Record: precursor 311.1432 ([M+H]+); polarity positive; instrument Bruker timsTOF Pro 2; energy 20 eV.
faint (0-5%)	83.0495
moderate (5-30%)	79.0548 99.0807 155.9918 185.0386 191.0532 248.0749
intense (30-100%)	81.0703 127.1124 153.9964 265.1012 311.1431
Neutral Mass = 310.1351
Precursor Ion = C15H23N2O3S+
Fragments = 265.1012 C13H17N2O2S+; 248.0749 C13H14NO2S+; 191.0532 C11H11OS+; 153.9964 C6H4NO2S+; 127.1124 C8H15O+; 99.0807 C6H11O+; 81.0703 C6H9+; 79.0548 C6H7+
Neutral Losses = C2H6O (ethanol) to 265.1012
Formula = C15H22N2O3S
Rdbe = 6
Groups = amide, thiophene
Name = N2-(3-ethoxy-2,2-dimethylcyclobutyl)-N2-methylthiophene-2,4-dicarboxamide
Smiles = CCOC1CC(N(C)C(=O)c2cc(C(N)=O)cs2)C1(C)C
